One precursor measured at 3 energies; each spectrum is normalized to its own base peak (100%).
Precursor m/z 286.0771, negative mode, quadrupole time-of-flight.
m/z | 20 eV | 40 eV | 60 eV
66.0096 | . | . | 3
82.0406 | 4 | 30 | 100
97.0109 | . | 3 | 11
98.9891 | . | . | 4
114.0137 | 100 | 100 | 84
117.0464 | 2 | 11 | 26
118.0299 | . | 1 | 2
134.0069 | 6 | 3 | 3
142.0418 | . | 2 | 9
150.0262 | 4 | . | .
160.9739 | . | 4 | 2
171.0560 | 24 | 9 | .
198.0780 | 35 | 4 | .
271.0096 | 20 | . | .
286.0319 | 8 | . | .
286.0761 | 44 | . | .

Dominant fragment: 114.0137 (C3H4N3S-) at low energy, 82.0406 (C3H4N3-) at high energy.
{"adduct": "[M-H]-", "formula": "C13H13N5OS", "smiles": "CC(Sc1nncn1C)C(=O)Nc1ccc(C#N)cc1", "name": "N-(4-cyanophenyl)-2-[(4-methyl-4H-1,2,4-triazol-3-yl)sulfanyl]propanamide"}
